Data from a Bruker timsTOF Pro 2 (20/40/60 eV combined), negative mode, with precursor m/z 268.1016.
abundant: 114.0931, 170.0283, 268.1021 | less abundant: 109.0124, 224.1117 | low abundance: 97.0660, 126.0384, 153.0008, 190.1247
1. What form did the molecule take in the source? [M-H]-
2. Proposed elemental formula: C13H19NO3S
3. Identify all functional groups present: carboxylic acid; amide; thiophene
4. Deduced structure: CC(C)(C)CC(=O)NC(CC(=O)O)c1cccs1
